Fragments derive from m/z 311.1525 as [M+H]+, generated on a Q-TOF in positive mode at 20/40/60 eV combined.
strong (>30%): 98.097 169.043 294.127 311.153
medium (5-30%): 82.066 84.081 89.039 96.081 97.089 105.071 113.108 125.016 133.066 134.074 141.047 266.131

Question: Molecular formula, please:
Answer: C16H23ClN2O2
Question: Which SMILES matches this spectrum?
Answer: NC1CCN(C(=O)C(C)Oc2cc(C)ccc2Cl)C(C)C1
